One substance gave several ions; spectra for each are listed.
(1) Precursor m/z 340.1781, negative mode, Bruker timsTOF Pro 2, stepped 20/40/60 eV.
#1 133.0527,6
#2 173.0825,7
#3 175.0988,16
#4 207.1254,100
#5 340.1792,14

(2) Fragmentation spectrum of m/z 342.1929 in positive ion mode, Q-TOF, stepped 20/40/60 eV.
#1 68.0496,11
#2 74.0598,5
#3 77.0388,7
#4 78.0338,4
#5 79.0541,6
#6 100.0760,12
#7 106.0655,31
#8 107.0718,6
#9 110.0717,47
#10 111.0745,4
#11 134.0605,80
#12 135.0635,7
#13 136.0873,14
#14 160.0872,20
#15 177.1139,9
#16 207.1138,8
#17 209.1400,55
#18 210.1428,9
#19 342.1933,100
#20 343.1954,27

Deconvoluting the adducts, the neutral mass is 341.1854 from 340.1781 as [M-H]-; 341.1856 from 342.1929 as [M+H]+.
1. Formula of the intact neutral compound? C18H23N5O2
2. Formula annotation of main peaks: from the [M-H]- precursor, 207.1254 C10H15N4O-; 175.0988 C9H11N4-; 173.0825 C9H9N4-; 133.0527 C6H5N4-
3. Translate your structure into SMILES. COC1CC(c2nc(C3CC3)n[nH]2)N(C(=O)Cc2ccc(C)nc2)C1
